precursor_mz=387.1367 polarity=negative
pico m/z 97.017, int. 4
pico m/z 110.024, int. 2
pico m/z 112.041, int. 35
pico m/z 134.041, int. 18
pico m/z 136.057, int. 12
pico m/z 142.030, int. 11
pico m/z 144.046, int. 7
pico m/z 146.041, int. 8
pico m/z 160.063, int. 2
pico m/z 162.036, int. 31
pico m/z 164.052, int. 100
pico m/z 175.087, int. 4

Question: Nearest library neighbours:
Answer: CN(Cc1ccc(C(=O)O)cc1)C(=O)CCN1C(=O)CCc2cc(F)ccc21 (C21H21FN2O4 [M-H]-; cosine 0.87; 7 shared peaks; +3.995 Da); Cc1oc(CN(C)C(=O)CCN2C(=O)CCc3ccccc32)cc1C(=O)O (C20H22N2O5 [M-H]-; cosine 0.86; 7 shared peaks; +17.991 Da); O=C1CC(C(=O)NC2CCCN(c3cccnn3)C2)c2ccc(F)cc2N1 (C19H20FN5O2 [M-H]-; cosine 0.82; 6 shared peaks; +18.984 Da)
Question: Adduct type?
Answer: [M-H]-
Question: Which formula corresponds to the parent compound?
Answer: C20H21FN2O5
Question: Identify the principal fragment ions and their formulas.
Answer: 164.052 C9H7FNO-; 162.036 C9H5FNO-; 112.041 C5H6NO2-
Question: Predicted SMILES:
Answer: Cc1oc(CN(C)C(=O)CCN2C(=O)CCc3cc(F)ccc32)cc1C(=O)O
Question: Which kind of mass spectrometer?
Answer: Bruker timsTOF Pro 2
Question: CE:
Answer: 60 eV
Question: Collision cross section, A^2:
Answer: 186.0
